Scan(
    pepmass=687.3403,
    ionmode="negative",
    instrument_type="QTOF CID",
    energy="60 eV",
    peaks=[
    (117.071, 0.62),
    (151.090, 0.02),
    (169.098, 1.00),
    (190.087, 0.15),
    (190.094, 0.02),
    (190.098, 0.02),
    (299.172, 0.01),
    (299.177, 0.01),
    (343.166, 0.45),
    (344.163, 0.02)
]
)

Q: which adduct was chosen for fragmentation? [2M-H]-
Which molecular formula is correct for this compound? C19H24N2O4
Q: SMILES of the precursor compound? C1CCC(=O)N(CC(=O)N2CC(C(=O)O)C(c3ccccc3)C2)CC1
